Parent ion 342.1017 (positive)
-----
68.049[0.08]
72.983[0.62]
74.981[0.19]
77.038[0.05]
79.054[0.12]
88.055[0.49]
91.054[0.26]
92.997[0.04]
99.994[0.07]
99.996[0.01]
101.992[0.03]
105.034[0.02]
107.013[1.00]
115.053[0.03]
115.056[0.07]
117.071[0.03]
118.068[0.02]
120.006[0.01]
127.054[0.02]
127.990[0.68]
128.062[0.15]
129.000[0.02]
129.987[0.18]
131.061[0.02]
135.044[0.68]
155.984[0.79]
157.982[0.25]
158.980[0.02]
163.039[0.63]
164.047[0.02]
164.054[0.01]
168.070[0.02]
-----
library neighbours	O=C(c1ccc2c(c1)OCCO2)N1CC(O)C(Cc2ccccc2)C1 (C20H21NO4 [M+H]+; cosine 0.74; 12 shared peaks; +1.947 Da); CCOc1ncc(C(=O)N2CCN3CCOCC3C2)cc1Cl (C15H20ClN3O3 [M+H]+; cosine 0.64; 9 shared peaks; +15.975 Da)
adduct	[M+H]+
neutral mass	341.0942
candidate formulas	C15H17ClFN3O3 (+0.5 ppm), C14H17FN3O4P (+1.0 ppm), C12H17F2NO8 (+6.5 ppm); 76 CHNOPSFCl formulas within 10 ppm
formula	C15H17ClFN3O3
fragments	155.984 C6H3ClNO2+; 127.990 C5H3ClNO+; 88.055 C4H7FN+
smiles	NC(=O)C1CC(F)CN1C(=O)c1cnc(OCC2CC2)c(Cl)c1
name	(2S,4R)-1-[5-chloro-6-(cyclopropylmethoxy)pyridine-3-carbonyl]-4-fluoropyrrolidine-2-carboxamide
instrument	Bruker timsTOF Pro 2
collision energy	60 eV
ccs	179.1
